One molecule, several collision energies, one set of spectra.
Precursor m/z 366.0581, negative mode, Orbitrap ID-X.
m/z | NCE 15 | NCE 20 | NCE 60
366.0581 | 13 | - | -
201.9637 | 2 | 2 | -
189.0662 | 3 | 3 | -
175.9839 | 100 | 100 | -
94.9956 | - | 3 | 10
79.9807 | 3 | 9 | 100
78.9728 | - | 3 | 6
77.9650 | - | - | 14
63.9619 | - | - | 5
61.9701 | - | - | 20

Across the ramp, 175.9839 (C5H6NO2S2-) is the base peak at the low end and 79.9807 (H2NO2S-) at the high end.
Which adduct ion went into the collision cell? [M-H]-. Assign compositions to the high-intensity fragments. 175.9839 C5H6NO2S2-, 79.9807 H2NO2S-, 77.9650 NO2S-, 61.9701 NOS-. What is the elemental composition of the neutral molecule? C15H17N3O4S2. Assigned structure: CCNC(=O)c1ccc(NC(=O)Cc2ccc(S(N)(=O)=O)s2)cc1.
